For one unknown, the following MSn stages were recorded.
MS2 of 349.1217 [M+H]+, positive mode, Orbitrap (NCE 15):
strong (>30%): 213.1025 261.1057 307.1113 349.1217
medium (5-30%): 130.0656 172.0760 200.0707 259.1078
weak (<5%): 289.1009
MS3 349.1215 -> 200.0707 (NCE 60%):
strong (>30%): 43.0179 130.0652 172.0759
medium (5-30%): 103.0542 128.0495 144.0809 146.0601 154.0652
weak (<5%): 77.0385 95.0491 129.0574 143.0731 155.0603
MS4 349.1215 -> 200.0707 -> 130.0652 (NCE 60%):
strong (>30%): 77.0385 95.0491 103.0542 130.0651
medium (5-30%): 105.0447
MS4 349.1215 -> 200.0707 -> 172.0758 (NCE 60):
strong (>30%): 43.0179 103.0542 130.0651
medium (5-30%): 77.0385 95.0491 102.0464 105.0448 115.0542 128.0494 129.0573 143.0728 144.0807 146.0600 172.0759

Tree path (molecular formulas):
C17H21N2O4S+ -(C5H11NO2S)-> C12H10NO2+ -(C3H2O2)-> C9H8N+
C17H21N2O4S+ -(C5H11NO2S)-> C12H10NO2+ -(CO)-> C11H10NO+
Formula	C17H20N2O4S
Smiles	CSCCC(NC(=O)Cn1cc(C(C)=O)c2ccccc21)C(=O)O
Name	EiM08-11071
